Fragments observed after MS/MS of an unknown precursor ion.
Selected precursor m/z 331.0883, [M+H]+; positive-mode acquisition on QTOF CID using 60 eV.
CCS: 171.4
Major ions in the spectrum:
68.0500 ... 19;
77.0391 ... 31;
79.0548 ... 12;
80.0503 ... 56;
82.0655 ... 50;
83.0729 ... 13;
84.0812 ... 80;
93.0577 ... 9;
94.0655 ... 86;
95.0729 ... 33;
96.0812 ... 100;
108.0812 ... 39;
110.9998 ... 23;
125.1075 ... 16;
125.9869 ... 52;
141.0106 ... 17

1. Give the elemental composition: C14H19ClN2O3S
2. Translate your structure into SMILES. COc1ccc(Cl)c(S(=O)(=O)N2CCCC3CNCC32)c1
